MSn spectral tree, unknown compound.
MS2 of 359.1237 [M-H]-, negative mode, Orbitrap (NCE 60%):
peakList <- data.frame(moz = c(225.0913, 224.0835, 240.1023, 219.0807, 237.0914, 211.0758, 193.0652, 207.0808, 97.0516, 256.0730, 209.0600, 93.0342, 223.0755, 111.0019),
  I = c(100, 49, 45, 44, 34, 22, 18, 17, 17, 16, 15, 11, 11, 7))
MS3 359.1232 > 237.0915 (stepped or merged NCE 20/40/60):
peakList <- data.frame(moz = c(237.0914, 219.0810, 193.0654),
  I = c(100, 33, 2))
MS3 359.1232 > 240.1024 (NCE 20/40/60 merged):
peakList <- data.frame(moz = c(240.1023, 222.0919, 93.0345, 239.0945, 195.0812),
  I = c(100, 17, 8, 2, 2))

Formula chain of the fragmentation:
C18H19N2O6- -(C2H6N2O4)-> C16H13O2-
C18H19N2O6- -(C3H5NO4)-> C15H14NO2-
FORMULA	C18H20N2O6
NAME	L,L-dityrosine
SMILES	NC(Cc1ccc(O)c(-c2cc(CC(N)C(=O)O)ccc2O)c1)C(=O)O
